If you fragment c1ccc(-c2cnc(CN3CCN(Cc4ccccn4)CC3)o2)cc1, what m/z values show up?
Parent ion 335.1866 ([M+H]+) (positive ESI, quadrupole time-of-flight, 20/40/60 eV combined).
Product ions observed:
92.0496 11
97.0763 13
98.0841 50
103.0545 48
118.0654 10
133.0763 13
147.0444 14
147.0922 12
158.0603 27
190.1343 48
335.1873 100
Ion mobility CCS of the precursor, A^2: 187.4
